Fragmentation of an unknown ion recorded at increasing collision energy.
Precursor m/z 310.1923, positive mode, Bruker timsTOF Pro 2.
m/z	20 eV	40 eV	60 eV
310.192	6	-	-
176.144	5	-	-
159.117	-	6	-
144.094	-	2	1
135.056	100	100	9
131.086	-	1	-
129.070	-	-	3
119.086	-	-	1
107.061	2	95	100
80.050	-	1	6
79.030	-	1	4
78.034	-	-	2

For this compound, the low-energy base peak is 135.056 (C7H7N2O+) and the high-energy base peak is 107.061 (C6H7N2+).
Adduct: [M+H]+
Formula: C19H23N3O
Smiles: Cc1ccc(C2CCCN2C(=O)CCc2ncccn2)cc1C
Name: 1-[2-(3,4-dimethylphenyl)pyrrolidin-1-yl]-3-(pyrimidin-2-yl)propan-1-one
